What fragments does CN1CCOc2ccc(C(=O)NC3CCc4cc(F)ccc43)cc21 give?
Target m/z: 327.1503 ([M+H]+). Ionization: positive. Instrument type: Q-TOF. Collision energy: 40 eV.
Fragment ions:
intense (above 30% of base peak):
150.0919, 135.0611 [C9H8F+]
moderate (5-30%):
176.0714 [C10H10NO2+], 133.0451 [C9H6F+], 120.0813 [C8H10N+], 115.0549
faint (below 5%):
193.0975 [C10H13N2O2+], 149.0833 [C9H11NO+], 148.0762 [C9H10NO+], 122.0601 [C7H8NO+], 109.0450 [C7H6F+]
Ion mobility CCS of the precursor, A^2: 180.7
